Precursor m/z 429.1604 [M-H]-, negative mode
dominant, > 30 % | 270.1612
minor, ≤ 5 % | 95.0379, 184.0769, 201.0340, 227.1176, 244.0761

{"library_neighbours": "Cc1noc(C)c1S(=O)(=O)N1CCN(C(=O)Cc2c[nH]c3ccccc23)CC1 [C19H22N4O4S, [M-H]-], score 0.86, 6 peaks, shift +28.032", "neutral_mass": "430.1675", "formula": "C21H26N4O4S", "precursor_ion": "C21H25N4O4S-", "smiles": "Cc1noc(C)c1S(=O)(=O)N1CCN(C(=O)CCCc2c[nH]c3ccccc23)CC1", "instrument": "Bruker timsTOF Pro 2", "collision_energy": "40 eV", "ccs": "191.6"}
